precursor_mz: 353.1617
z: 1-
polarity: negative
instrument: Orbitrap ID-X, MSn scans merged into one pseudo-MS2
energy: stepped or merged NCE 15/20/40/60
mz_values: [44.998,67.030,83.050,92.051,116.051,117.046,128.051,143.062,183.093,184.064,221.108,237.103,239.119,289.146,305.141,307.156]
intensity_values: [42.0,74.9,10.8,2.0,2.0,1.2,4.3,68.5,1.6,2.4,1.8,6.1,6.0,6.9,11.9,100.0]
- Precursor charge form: [M+HCOO]-
- Composition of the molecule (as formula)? C18H20N4O
- Fragment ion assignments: 307.156 C18H19N4O-; 289.146 C18H17N4-; 143.062 C9H7N2-; 83.050 C5H7O-; 67.030 C3H3N2-
- What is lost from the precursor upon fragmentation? CH2O2 (formic acid from the adduct) to 307.156
- Identify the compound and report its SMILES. OC1CC(Cn2cccn2)CC1Nc1ccnc2ccccc12
